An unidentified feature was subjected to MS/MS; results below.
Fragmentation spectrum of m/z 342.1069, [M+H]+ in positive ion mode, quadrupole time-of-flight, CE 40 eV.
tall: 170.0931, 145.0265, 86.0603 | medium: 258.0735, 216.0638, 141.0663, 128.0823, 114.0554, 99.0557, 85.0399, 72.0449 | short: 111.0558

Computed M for [M+H]+: 342.1069 - 1.0073 = 341.0996
The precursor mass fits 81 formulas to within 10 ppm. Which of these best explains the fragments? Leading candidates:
C10H20N3O8P +2.4 ppm, 100%
C15H14F3N3O3 +2.6 ppm, 100%
C13H11N9O3 +3.3 ppm, 100%
C17H15N3O5 -4.5 ppm, 100%
Candidates C15H14F3N3O3 and C13H11N9O3 share identical fragment coverage; final call C15H14F3N3O3 (+2.6 ppm, RDBE 9).
Fragment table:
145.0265 C7H4F3+, loss of C8H11N3O3
141.0663 C6H9N2O2+, loss of C9H6F3NO
114.0554 C5H8NO2+, loss of C10H7F3N2O
86.0603 C4H8NO+, loss of C11H7F3N2O2
85.0399 C3H5N2O+, loss of C12H10F3NO2
With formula C15H14F3N3O3, the structure that explains the spectrum is Cc1nnc(C2CN(C(=O)Cc3cc(F)c(F)cc3F)CCO2)o1.
